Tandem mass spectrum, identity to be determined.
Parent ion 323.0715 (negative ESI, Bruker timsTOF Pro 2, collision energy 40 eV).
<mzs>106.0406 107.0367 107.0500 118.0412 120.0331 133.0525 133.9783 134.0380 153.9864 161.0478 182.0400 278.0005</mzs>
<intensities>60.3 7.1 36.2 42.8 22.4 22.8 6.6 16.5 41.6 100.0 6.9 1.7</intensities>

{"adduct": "[M-H]-", "formula": "C14H14ClFN4O2", "smiles": "COC1CC(c2ncn[nH]2)N(C(=O)c2cccc(F)c2Cl)C1"}
